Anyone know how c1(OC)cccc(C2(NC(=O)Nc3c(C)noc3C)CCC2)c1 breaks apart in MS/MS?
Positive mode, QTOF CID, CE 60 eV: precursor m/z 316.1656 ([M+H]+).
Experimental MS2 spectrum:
118.0421   999 <C6H4N3+> | 121.0655   973 <C8H9O+> | 91.0545   852 <C7H7+> | 133.0658   844 <C9H9O+> | 131.0500   705 <C9H7O+>
90.0469   612 <C7H6+> | 103.0548   602 <C8H7+> | 77.0391   407 <C6H5+> | 146.0735   405 <C8H8N3+> | 128.0625   292 <C10H8+>
129.0695   210 <C10H9+> | 79.0546   201 <C6H7+> | 117.0701   200 <C9H9+> | 105.0706   189 <C8H9+> | 89.0391   177 <C7H5+>
115.0544   153 <C9H7+> | 145.0658   150 <C10H9O+> | 127.0548   139 <C10H7+> | 107.0505   121 <C7H7O+> | 116.0627   120 <C9H8+>
